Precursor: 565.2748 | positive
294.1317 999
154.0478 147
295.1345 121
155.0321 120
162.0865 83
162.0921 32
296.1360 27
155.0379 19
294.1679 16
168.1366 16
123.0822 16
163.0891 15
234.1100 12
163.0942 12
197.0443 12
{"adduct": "[2M+Na]+", "formula": "C13H21NO5", "smiles": "O=C(O)CC1(NC(=O)C2COCCO2)CCCCC1", "instrument": "Bruker timsTOF Pro 2", "collision_energy": "60 eV", "ccs": "221.7"}
